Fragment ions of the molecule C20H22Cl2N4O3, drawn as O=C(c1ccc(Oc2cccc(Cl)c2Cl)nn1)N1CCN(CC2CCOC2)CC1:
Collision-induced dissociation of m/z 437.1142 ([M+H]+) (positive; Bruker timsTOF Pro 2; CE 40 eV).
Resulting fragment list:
128.1075; 32 [C7H14NO+] | 238.9719; 4 | 265.9895; 7 [C11H6Cl2N3O+] | 266.9730; 18 [C11H5Cl2N2O2+] | 306.0202; 12 [C14H10Cl2N3O+] | 310.0154; 100 [C13H10Cl2N3O2+] | 324.0304; 5 [C14H12Cl2N3O2+] | 336.0309; 33 [C15H12Cl2N3O2+] | 365.0583; 6 [C16H15Cl2N4O2+] | 394.0730; 27 [C18H18Cl2N3O3+] | 419.1043; 5 [C20H21Cl2N4O2+] | 437.1163; 6 [C20H23Cl2N4O3+]
Collision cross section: 199.0
